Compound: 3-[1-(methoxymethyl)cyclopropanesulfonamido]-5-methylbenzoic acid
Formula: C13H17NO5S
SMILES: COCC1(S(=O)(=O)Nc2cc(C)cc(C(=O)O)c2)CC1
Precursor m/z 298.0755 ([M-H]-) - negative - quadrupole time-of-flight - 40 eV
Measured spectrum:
105.059,"46"
106.067,"100"
149.028,"25"
149.047,"5"
150.056,"39"
254.085,"5"
298.075,"9"
